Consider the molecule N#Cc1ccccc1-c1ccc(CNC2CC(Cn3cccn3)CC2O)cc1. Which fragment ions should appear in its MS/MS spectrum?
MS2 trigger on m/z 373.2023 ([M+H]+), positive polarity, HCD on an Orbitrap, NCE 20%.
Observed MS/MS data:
Strong, above 30% of base peak: 355.191 373.202 287.154 192.080 305.165 147.091 | Medium, 5-30%: 69.044 114.091 165.102 79.054 141.102
